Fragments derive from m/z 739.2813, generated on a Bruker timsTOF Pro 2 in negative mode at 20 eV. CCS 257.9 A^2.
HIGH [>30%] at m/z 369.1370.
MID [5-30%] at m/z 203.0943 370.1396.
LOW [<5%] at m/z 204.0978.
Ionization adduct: [2M-H]-. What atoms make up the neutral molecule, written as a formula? C19H19FN4O3. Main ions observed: 369.1370 C19H18FN4O3-; 203.0943 C10H11N4O-. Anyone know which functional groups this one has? carboxylic acid, amide, benzene ring, pyrazole, pyrimidine, aryl fluoride. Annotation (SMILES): Cc1cc(C)n2nc(C)c(C(=O)NCC(C(=O)O)c3ccc(F)cc3)c2n1. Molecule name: 2-(4-fluorophenyl)-3-({2,5,7-trimethylpyrazolo[1,5-a]pyrimidin-3-yl}formamido)propanoic acid.
